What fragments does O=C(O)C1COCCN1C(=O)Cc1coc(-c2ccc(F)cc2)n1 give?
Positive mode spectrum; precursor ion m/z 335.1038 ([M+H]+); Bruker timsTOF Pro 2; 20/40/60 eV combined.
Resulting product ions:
over 30%: 86.0601 [C4H8NO+] 121.0454 289.0990 [C15H14FN2O3+] 335.1044 [C16H16FN2O5+]
5 to 30%: 95.0296 [C6H4F+] 101.0389 123.0244 132.0662 [C5H10NO3+] 148.0562 [C9H7FN+] 166.0688 176.0513 [C10H7FNO+] 204.0462 [C11H7FNO2+] 222.0565
Ion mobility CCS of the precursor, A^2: 175.1
